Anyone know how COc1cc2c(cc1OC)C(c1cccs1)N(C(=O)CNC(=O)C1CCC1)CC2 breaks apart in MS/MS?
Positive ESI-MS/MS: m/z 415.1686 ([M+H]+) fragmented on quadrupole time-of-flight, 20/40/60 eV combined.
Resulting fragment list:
97.0110 35
140.0710 14
146.0607 22
161.0839 66
192.1026 100
225.0916 38
226.0979 23
228.0604 15
259.0793 58
276.1060 99
CCS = 204.7
